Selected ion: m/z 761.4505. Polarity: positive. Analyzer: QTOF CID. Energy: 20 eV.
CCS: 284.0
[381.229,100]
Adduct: [2M+H]+
Formula: C22H28N4O2
Fragments: 381.229 C22H29N4O2+
